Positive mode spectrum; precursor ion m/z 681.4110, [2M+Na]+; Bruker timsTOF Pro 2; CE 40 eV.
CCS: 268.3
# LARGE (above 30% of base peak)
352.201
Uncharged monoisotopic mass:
329.2103
So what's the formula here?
C19H27N3O2
